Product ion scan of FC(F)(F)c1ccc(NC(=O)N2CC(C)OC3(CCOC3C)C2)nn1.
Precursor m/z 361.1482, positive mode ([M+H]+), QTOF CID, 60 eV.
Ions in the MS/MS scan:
71.0500 68 C4H7O+
75.0041 3
77.0392 4
79.0551 3
84.0454 27 C4H6NO+
89.0193 4
97.0654 30 C6H9O+
114.0154 51 C5H2F2N+
115.0754 5 C6H11O2+
116.0315 8
142.0106 58
144.0379 11
164.0441 15 C5H5F3N3+
170.0166 14 C6H2F2N3O+
176.0433 5
190.0232 100 C6H3F3N3O+
Ion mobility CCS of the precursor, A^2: 184.8
